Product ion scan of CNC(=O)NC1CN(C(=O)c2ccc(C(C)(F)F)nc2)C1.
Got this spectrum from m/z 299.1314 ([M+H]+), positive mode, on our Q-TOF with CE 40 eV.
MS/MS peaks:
masses: [205.0779,199.0677,185.0715,179.0621,170.0421,169.0572,159.0559,156.0767,152.0512,150.0356,142.0467,131.0820,131.0607,123.0479,122.0403,113.0711]
heights: [10,23,11,99,98,9,54,10,14,22,100,8,9,12,25,12]
annotation: [null,"C9H9F2N2O+","C11H9N2O+",null,"C8H6F2NO+","C8H7F2N2+",null,"C6H10N3O2+",null,null,"C7H6F2N+",null,"C8H7N2+",null,"C7H5FN+","C5H9N2O+"]
CCS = 168.3
